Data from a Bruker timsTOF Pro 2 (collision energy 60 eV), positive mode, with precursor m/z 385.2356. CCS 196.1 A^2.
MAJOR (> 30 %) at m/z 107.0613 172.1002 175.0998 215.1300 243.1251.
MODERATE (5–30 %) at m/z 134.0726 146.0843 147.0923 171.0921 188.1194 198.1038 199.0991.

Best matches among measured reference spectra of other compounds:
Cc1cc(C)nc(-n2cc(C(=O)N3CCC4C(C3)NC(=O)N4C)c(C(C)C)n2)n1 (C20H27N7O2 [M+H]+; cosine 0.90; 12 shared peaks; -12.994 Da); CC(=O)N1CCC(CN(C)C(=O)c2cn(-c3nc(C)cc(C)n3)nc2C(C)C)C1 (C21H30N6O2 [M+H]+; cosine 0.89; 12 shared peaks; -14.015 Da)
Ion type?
[M+H]+
Neutral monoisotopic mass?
384.2274
Top-ranked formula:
C20H28N6O2
Major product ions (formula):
243.1251 C13H15N4O+, 215.1300 C12H15N4+, 199.0991 C11H11N4+, 198.1038 C12H12N3+, 188.1194 C11H14N3+, 175.0998 C9H11N4+, 134.0726 C7H8N3+, 107.0613 C6H7N2+
2D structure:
Cc1cc(C)nc(-n2cc(C(=O)N3CCCC(CC(N)=O)C3)c(C(C)C)n2)n1
